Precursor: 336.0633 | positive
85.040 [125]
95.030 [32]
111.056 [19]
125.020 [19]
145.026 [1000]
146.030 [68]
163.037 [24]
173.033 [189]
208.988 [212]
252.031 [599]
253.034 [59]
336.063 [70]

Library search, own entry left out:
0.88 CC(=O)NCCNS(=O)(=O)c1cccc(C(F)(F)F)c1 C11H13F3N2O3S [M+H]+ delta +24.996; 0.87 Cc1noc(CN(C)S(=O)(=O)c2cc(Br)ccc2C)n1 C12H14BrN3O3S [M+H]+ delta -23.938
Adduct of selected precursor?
[M+H]+
MONOISOTOPIC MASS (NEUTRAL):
335.0551
Candidate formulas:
C12H12F3N3O3S (+2.6 ppm), C9H17Cl2F2N5S (+3.1 ppm), C9H19ClFN3O3S2 (+5.9 ppm), C15H9N7OS (-8.7 ppm); 96 CHNOPSFCl formulas within 10 ppm
Deduce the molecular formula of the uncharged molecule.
C12H12F3N3O3S
Composition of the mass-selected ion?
C12H13F3N3O3S+
Fragmentation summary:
252.031 C9H9F3NO2S+, 208.988 C7H4F3O2S+, 145.026 C7H4F3+, 85.040 C3H5N2O+
Q: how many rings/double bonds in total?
7
What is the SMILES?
Cc1noc(C(C)NS(=O)(=O)c2cccc(C(F)(F)F)c2)n1
Instrument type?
Bruker timsTOF Pro 2
Energy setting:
stepped 20/40/60 eV
CCS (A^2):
170.8
